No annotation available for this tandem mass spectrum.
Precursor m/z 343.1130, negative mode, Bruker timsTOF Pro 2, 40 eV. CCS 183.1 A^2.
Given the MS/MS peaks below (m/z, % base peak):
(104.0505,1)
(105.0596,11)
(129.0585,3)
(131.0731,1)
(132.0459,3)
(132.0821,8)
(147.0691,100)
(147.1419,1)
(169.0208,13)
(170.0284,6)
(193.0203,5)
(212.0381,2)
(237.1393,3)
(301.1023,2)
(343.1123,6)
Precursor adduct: [M-H]-
Molecular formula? C18H20N2O3S
Propose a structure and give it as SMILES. CC(=O)Nc1cc(S(=O)(=O)Nc2ccc3c(c2)CCC3)ccc1C
